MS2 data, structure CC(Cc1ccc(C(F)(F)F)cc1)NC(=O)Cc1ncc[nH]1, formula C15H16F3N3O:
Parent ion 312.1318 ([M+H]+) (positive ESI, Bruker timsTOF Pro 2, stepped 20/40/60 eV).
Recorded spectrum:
[81.0454:48]  [108.0562:13]  [109.0432:37]  [119.0297:2]  [126.0667:6]  [139.0361:3]  [152.0823:13]  [159.0420:100]  [167.0672:23]  [187.0735:4]  [292.1258:5]  [312.1323:97].
